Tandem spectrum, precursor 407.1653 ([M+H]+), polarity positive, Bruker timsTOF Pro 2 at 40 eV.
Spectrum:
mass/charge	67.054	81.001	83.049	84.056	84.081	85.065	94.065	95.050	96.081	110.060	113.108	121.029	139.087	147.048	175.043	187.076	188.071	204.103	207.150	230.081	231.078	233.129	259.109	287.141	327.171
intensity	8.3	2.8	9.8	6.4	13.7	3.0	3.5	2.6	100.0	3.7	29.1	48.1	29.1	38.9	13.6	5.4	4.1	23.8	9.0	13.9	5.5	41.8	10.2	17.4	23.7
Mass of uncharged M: 406.1562
Formula, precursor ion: C20H27N2O5S+
What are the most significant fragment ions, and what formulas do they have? 233.129 C13H17N2O2+; 121.029 C7H5O2+; 96.081 C6H10N+
Interpret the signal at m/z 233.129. C13H17N2O2+
Lost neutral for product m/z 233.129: C7H10O3S
Telltale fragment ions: 84.081 = tetrahydropyridinium (piperidine type)
Formula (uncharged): C20H26N2O5S
Total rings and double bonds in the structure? 9
Groups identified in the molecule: amide; lactam; sulfone; benzene ring; piperidine
Any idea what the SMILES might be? CS(=O)(=O)CC1(CC(=O)N2CCC3(CC2)CNC(=O)c2ccccc2O3)CC1
